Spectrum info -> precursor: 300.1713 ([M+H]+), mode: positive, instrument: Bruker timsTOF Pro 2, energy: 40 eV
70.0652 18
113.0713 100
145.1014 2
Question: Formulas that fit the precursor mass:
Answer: C17H21N3O2 (+2.2 ppm), C9H25N5O4S (+4.3 ppm), C11H23F2N3O4 (-5.5 ppm), C13H27ClFNO3 (-7.8 ppm); 22 CHNOPSFCl formulas within 10 ppm
Question: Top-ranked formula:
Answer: C17H21N3O2
Question: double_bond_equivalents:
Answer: 9
Question: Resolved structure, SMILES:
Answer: Cc1nc(NC(=O)NCC2CCCc3ccccc32)oc1C
